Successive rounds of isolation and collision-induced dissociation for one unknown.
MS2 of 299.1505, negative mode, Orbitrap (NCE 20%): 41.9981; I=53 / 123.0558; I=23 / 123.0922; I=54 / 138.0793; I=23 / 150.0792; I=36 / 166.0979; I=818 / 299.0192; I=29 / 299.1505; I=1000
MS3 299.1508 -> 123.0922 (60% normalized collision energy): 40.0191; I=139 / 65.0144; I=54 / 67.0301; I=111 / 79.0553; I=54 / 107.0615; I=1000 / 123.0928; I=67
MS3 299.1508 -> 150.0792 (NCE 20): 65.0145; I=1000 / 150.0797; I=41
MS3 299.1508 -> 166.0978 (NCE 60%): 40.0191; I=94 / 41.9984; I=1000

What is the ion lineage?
C16H19N4O2- -(C9H8N2O2)-> C7H11N2-
C16H19N4O2- -(C8H9N2O)-> C8H10N2O-
C16H19N4O2- -(C8H7NO)-> C8H12N3O-
What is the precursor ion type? [M-H]-
Which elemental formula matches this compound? C16H20N4O2
What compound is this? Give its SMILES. COc1ccc(C=NNC(=O)c2cc(C(C)(C)C)[nH]n2)cc1
